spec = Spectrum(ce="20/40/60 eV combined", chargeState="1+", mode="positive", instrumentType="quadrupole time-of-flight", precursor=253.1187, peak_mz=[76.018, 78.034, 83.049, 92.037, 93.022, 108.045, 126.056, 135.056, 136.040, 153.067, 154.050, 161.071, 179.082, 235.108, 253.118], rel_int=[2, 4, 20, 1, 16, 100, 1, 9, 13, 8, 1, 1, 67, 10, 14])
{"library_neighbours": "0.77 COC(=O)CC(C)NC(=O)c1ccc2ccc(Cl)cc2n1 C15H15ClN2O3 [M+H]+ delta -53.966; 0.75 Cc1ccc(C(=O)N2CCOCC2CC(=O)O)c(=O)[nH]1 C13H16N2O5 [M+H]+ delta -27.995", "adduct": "[M+H]+", "neutral_mass": "252.1110", "formula": "C12H16N2O4", "fragments": "179.082 C9H11N2O2+; 108.045 C6H6NO+; 83.049 C5H7O+", "name": "3-[(4-methoxypyridin-2-yl)formamido]-2-methylbutanoic acid", "smiles": "COc1ccnc(C(=O)NC(C)C(C)C(=O)O)c1"}
